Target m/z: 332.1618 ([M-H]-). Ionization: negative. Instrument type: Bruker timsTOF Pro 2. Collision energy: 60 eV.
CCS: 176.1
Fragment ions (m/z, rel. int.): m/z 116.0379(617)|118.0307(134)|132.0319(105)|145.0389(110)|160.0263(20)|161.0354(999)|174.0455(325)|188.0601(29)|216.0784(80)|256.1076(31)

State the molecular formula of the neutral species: C17H23N3O4
Report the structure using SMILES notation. O(C)CC1CC(OC)CN1c1nc2ccccc2c(=O)n1CCO
